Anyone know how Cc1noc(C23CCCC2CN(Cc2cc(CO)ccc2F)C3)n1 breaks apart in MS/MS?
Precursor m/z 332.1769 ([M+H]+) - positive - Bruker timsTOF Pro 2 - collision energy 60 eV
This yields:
abundant [>30%]: m/z 91.055 [C7H7+], 109.045 [C7H6F+], 139.056 [C8H8FO+]
less abundant [5-30%]: m/z 83.029, 95.030 [C6H4F+], 96.037 [C6H5F+], 101.039, 111.061 [C7H8F+], 119.050, 137.040 [C8H6FO+]
low abundance [<5%]: m/z 75.024, 121.045 [C8H6F+]
Ion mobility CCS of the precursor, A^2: 177.6
